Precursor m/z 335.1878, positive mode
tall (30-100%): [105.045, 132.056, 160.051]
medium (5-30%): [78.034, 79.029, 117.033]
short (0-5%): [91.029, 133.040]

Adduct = [M+H]+
Neutral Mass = 334.1794
Formula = C20H22N4O
Fragments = 160.051 C8H6N3O+; 132.056 C7H6N3+; 78.034 C5H4N+
Smiles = c1ccc(C2CC(C)N(C(=O)c3c(C)nn4cccnc34)C2)c(C)c1
Instrument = Bruker timsTOF Pro 2
Collision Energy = 60 eV
Ccs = 183.2
